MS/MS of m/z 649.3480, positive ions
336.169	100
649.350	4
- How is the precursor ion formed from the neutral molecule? [2M+Na]+
- What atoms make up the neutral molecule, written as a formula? C18H23N3O2
- Annotate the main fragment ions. 336.169 C18H23N3NaO2+
- Which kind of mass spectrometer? Bruker timsTOF Pro 2
- Collision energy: 20 eV
- CCS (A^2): 246.2
